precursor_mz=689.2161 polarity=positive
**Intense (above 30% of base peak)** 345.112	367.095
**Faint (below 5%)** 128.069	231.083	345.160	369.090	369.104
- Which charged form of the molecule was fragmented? [2M+H]+
- What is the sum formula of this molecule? C14H20N2O6S
- Count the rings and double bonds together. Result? 6
- Substructures: ester, amide, methoxy, sulfonamide, benzene ring
- Best-matching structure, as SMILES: COC(=O)CCC(=O)Nc1cc(S(=O)(=O)N(C)C)ccc1OC
- MS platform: Bruker timsTOF Pro 2
- CE: 20 eV
- Collision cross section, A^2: 236.6
